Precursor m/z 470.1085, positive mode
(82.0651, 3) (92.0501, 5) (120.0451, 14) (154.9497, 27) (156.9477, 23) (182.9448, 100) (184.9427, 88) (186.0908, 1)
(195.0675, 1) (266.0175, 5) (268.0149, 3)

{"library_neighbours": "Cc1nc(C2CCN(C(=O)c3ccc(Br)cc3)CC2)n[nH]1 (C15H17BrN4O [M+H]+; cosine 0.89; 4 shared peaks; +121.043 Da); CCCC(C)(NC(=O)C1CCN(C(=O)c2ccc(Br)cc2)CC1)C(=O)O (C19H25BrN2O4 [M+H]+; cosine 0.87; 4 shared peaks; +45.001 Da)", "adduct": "[M+H]+", "formula": "C23H24BrN3O3", "precursor_ion": "C23H25BrN3O3+", "fragments": "182.9448 C7H4BrO+, 154.9497 C6H4Br+, 120.0451 C7H6NO+", "name": "1-(4-bromobenzoyl)-N-[3-(cyclopropylcarbamoyl)phenyl]piperidine-4-carboxamide", "smiles": "O=C(NC1CC1)c1cccc(NC(=O)C2CCN(C(=O)c3ccc(Br)cc3)CC2)c1", "instrument": "Bruker timsTOF Pro 2", "collision_energy": "60 eV", "ccs": "199.8"}
